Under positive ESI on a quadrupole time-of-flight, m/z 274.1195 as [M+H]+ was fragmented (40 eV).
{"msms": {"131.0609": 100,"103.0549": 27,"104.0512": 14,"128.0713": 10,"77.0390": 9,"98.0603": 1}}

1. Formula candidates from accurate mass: C6H17ClFN7O2 (+2.2 ppm), C14H15N3O3 (+3.2 ppm), C11H19N3O3S (-9.1 ppm); 24 CHNOPSFCl formulas within 10 ppm
2. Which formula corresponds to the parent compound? C14H15N3O3
3. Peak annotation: 131.0609 C8H7N2+, 128.0713 C6H10NO2+, 77.0390 C6H5+
4. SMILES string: n1cc2ccccc2n1CC(=O)N1CCC(C(=O)O)C1
